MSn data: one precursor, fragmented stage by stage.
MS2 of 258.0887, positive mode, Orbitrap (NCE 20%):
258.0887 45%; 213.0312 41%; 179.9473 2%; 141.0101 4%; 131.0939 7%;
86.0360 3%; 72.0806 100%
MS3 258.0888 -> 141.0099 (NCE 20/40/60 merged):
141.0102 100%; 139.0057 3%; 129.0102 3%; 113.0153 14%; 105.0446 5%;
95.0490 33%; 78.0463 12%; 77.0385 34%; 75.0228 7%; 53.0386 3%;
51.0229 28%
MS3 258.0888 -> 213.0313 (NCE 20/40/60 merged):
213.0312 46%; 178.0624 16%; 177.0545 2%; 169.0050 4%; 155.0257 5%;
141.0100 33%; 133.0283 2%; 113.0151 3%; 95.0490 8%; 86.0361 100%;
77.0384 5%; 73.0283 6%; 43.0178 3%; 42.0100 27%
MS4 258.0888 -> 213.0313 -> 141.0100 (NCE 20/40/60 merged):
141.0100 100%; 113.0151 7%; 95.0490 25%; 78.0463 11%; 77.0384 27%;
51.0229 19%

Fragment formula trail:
C12H17ClNO3+ -(C5H11NO2)-> C7H6ClO+
C12H17ClNO3+ -(C2H7N)-> C10H10ClO3+ -(C3H4O2)-> C7H6ClO+
Note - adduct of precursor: [M+H]+. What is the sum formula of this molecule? C12H16ClNO3. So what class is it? Benzene and substituted derivatives / Phenoxyacetic acid derivatives. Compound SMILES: CN(C)CCOC(=O)COc1ccc(Cl)cc1. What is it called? meclofenoxate.
